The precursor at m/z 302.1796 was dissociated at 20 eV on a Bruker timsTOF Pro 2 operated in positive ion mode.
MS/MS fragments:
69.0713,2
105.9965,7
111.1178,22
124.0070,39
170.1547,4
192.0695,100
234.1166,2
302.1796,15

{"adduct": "[M+H]+", "formula": "C15H27NO3S", "smiles": "CC1CCC(NC(=O)CS(=O)(=O)C2CCCC2)C(C)C1"}
